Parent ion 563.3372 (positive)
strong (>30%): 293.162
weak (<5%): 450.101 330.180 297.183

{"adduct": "[2M+Na]+", "formula": "C17H22N2O", "instrument": "Bruker timsTOF Pro 2", "collision_energy": "20/40/60 eV combined", "ccs": "233.0"}
